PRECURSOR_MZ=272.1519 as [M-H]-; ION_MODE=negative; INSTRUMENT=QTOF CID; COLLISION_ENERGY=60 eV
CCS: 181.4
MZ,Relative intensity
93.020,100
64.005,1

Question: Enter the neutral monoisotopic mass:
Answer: 273.1590
Question: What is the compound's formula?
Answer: C14H19N5O
Question: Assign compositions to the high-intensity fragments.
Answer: 93.020 C3HN4-
Question: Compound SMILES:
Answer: C1CCCC(C2CC2NC(=O)Cn2cnc(C#N)n2)C1
